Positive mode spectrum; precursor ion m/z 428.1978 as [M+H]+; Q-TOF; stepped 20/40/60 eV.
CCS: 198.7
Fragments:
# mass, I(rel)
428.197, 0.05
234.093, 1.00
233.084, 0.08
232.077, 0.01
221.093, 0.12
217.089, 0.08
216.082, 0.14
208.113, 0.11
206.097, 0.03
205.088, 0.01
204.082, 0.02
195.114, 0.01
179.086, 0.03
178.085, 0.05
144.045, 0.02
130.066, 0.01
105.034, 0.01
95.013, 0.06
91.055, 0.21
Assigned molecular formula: C26H25N3O3
Which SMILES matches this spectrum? O=C(NC1CCN(C(=O)c2ccco2)CC1)c1cc2ccccc2n1Cc1ccccc1
